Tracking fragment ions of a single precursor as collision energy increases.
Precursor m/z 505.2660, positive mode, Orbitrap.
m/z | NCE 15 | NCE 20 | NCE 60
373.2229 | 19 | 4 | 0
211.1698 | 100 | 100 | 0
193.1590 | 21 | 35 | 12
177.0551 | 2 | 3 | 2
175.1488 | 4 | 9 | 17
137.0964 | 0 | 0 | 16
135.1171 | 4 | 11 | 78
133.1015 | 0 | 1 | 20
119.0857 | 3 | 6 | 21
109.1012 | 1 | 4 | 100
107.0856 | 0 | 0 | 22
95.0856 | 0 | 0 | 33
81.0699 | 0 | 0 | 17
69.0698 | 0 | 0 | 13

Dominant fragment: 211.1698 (C13H23O2+) at low energy, 109.1012 (C8H13+) at high energy.
{"adduct": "[M+H]+", "formula": "C24H40O11", "class": "Fatty Acyls / Fatty acyl glycosides", "np_class": "Terpenoids > Apocarotenoids > Apocarotenoids(ε-)", "name": "2-Cyclohexen-1-one, 3,5,5-trimethyl-4-(3-((6-O-beta-D-xylopyranosyl-beta-D-glucopyranosyl)oxy)butyl)-", "smiles": "CC1=CC(=O)CC(C)(C)C1CCC(C)OC1OC(COC2OCC(O)C(O)C2O)C(O)C(O)C1O"}
